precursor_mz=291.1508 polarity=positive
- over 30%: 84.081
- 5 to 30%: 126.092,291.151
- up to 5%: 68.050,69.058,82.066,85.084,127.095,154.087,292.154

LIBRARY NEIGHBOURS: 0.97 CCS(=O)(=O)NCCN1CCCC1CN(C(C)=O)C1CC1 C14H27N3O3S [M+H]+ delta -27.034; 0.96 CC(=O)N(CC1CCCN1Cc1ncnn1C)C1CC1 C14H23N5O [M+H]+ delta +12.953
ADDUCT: [M+H]+
CANDIDATE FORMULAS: C16H19FN2O2 (+1.6 ppm), C15H24ClFO2 (-4.7 ppm), C19H18N2O (+5.6 ppm), C9H16F2N8O (+6.9 ppm); 18 CHNOPSFCl formulas within 10 ppm
FORMULA: C16H19FN2O2
FRAGMENTS: 126.092 C7H12NO+; 84.081 C5H10N+
SMILES: N1(C(C)=O)CCC(C)(C(=O)N2CCc3c(F)cccc32)C1
NAME: 1-[3-(4-fluoro-2,3-dihydro-1H-indole-1-carbonyl)-3-methylpyrrolidin-1-yl]ethan-1-one
INSTRUMENT: Bruker timsTOF Pro 2
COLLISION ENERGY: 20/40/60 eV combined
CCS: 167.9
